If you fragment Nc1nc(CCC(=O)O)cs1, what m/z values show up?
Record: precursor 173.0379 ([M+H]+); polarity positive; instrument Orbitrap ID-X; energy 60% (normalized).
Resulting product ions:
127.0320 (28%) | 114.0243 (4%) | 113.0164 (100%) | 110.0055 (2%) | 100.0212 (11%) | 86.0055 (22%) | 85.0103 (48%) | 70.9946 (75%) | 69.0444 (17%) | 67.0413 (6%) | 58.9947 (2%) | 44.9792 (38%) | 43.0289 (6%) | 42.0337 (5%)
